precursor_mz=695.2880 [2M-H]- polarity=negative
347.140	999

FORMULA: C21H20N2O3
FRAGMENTS: 347.140 C21H19N2O3-
SMILES: COc1ccc2cccc(CC(=O)Nc3ccc(C(N)=O)c(C)c3)c2c1
NAME: 4-[2-(7-methoxynaphthalen-1-yl)acetamido]-2-methylbenzamide
INSTRUMENT: Bruker timsTOF Pro 2
COLLISION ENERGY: 20 eV
CCS: 256.7
